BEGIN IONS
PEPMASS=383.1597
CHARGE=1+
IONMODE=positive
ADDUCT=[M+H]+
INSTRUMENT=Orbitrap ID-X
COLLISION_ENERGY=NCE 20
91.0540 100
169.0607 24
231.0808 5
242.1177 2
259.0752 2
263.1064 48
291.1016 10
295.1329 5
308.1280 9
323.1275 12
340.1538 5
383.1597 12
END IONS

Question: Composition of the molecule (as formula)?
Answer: C21H22N2O5
Question: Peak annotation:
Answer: 340.1538 C20H22NO4+, 323.1275 C20H19O4+, 308.1280 C19H18NO3+, 295.1329 C19H19O3+, 291.1016 C19H15O3+, 263.1064 C18H15O2+, 169.0607 C7H9N2O3+, 91.0540 C7H7+
Question: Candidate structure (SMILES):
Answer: COC(=O)C1=C(C)NC(=O)NC1c1ccc(OCc2ccccc2)c(OC)c1
